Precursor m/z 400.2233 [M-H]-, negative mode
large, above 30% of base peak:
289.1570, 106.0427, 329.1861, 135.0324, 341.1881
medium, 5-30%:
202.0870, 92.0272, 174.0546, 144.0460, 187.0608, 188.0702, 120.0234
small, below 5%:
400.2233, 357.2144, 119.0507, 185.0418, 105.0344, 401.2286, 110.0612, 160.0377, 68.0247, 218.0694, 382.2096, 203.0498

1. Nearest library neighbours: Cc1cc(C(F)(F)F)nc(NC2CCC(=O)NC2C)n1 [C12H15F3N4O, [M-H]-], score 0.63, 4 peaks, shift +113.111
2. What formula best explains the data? C22H31N3O4
3. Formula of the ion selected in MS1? C22H30N3O4-
4. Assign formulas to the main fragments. 341.1881 C20H25N2O3-, 329.1861 C19H25N2O3-, 289.1570 C16H21N2O3-, 202.0870 C12H12NO2-, 135.0324 C7H5NO2-
5. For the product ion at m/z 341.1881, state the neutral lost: C2H5NO
6. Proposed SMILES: CC1CCCC(C)N1C(=O)COc1ccc(C(=O)NC2(CC(N)=O)CCC2)cc1
7. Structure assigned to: N-[1-(carbamoylmethyl)cyclobutyl]-4-[2-(2,6-dimethylpiperidin-1-yl)-2-oxoethoxy]benzamide
8. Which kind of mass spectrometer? Bruker timsTOF Pro 2
9. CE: 40 eV
10. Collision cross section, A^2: 210.7
